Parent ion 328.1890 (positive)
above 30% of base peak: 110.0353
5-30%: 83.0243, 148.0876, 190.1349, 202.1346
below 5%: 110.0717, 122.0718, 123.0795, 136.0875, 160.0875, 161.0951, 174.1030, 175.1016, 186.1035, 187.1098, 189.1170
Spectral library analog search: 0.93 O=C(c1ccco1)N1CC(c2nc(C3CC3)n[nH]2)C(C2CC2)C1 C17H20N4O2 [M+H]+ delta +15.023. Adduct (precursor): [M+H]+. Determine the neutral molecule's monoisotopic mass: 327.1808. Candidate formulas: C13H30FN3OS2 (+0.9 ppm), C16H21N7O (+3.0 ppm), C15H31ClFNOS (+5.6 ppm), C11H21F4N7 (+6.9 ppm), C13H27F2N3O2S (+7.7 ppm); 30 CHNOPSFCl formulas within 10 ppm. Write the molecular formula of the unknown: C16H21N7O. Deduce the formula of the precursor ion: C16H22N7O+. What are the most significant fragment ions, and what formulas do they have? 202.1346 C12H16N3+; 190.1349 C11H16N3+; 110.0353 C4H4N3O+. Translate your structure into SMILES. Cn1ncc(C(=O)N2CC(c3nc(C4CC4)n[nH]3)C(C3CC3)C2)n1. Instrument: Bruker timsTOF Pro 2. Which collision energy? 40 eV. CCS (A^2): 177.6.
